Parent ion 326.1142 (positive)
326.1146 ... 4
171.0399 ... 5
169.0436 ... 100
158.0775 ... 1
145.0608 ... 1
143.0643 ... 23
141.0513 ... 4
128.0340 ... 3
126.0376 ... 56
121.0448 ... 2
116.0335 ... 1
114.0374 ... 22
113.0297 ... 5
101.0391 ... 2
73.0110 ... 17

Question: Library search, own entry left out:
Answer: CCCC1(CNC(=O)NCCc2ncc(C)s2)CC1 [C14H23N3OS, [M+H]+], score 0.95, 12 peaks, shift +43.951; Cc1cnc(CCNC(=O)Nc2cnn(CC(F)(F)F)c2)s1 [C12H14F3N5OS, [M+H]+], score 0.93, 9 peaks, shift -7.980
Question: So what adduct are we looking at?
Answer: [M+H]+
Question: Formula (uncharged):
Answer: C15H17F2N3OS
Question: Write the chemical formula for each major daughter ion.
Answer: 169.0436 C7H9N2OS+; 143.0643 C6H11N2S+; 126.0376 C6H8NS+
Question: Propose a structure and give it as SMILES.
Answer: s1c(C)cnc1CCNC(=O)NCCc1cc(F)cc(F)c1
Question: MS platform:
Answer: Bruker timsTOF Pro 2
Question: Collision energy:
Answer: 20/40/60 eV combined
Question: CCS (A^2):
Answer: 165.9
